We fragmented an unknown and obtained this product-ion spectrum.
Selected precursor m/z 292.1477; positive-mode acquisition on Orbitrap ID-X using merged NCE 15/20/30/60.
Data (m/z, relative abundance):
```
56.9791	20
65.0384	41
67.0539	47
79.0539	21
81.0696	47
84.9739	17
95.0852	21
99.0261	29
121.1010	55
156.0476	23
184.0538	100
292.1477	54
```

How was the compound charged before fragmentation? [M+H]+. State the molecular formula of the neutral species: C15H21N3OS. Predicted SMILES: n1nscc1C(=O)N(CCC1CC2CCC1C2)C1CC1.
